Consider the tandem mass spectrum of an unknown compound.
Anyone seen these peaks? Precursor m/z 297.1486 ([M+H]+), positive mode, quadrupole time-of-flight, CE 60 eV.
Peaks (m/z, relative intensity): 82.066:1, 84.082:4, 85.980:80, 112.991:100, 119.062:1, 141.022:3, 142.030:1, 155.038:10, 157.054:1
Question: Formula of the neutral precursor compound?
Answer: C14H21ClN4O
Question: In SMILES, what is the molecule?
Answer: CNC1CCN(C(=O)c2nc(C(C)C)ncc2Cl)CC1
Question: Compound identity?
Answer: 1-[5-chloro-2-(propan-2-yl)pyrimidine-4-carbonyl]-N-methylpiperidin-4-amine
